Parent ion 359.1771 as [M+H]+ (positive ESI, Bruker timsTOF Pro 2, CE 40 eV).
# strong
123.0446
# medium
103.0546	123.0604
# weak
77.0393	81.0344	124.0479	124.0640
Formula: C20H23FN2O3
Smiles: Cc1cc(C(=O)N2CCN(C(=O)C(C)c3ccccc3F)CC2)c(C)o1
